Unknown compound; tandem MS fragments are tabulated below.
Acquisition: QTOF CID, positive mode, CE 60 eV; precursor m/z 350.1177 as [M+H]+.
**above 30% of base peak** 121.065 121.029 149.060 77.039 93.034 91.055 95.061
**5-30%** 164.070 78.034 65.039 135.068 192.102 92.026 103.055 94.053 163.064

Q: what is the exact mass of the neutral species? 349.1096. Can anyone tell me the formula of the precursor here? C16H20N3O4S+. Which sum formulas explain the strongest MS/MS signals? 149.060 C9H9O2+; 121.065 C8H9O+; 121.029 C7H5O2+; 93.034 C6H5O+; 77.039 C6H5+. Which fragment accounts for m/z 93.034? C6H5O+. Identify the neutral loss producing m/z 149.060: C7H11N3O2S. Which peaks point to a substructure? 77.039 = phenyl. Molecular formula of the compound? C16H19N3O4S. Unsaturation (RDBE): 9. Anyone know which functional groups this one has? amide; aniline nitrogen; sulfonamide; benzene ring; pyridine. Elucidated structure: CCOc1cccc(C(=O)NCCS(=O)(=O)Nc2ccccn2)c1. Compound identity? 3-ethoxy-N-{2-[(pyridin-2-yl)sulfamoyl]ethyl}benzamide.
